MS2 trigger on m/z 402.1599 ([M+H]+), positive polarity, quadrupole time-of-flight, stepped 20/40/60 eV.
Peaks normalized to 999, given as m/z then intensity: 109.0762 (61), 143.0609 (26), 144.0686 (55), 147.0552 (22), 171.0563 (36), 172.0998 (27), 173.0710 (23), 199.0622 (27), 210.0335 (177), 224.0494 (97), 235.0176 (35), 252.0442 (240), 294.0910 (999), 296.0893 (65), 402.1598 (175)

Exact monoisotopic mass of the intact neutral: 401.1522
Precursor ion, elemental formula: C19H24N5O3S+
MolecularFormula: C19H23N5O3S
Annotated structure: CCCn1c(CCC(=O)Nc2ccc(C)cn2)nc2cc(S(N)(=O)=O)ccc21
